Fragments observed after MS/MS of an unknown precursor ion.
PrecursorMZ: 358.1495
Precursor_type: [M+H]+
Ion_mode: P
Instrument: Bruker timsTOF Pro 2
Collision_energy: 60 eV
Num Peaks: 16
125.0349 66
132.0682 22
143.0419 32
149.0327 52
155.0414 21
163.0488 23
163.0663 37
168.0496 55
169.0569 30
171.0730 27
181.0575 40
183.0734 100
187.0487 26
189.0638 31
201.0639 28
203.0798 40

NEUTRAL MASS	357.1413
PRECURSOR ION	C15H19F3N5O2+
FRAGMENTS	203.0798 C9H10F3N2+, 189.0638 C8H8F3N2+, 183.0734 C9H9F2N2+, 181.0575 C9H7F2N2+, 163.0663 C9H8FN2+, 149.0327 C5H4F3N2+, 143.0419 C6H5F2N2+, 125.0349 C5H5N2O2+
FORMULA	C15H18F3N5O2
RDBE	8
GROUPS	urea, imidazole, trifluoromethyl
SMILES	Cc1conc1NC(=O)N(C)CC1CCc2nc(C(F)(F)F)cn2C1
